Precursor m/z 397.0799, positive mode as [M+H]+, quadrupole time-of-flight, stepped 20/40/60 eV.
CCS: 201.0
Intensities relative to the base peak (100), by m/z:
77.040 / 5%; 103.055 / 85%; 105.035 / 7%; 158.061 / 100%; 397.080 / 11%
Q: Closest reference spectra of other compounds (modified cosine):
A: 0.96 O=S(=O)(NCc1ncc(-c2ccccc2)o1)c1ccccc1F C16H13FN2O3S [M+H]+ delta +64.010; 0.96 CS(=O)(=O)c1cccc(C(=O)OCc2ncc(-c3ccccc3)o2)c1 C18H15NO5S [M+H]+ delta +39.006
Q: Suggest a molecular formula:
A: C19H16N4O2S2
Q: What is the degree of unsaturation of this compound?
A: 14
Q: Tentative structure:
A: c1(SCc2ncc(-c3ccccc3)o2)nnc(Nc2cccc(OC)c2)s1
